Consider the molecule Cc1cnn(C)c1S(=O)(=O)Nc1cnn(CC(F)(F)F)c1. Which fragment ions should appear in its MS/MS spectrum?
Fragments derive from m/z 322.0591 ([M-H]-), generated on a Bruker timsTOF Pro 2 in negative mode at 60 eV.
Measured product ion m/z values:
INTENSE (>30%): m/z 95.0620 [C5H7N2-]
MODERATE (5-30%): m/z 68.0513	159.0236 [C5H7N2O2S-]
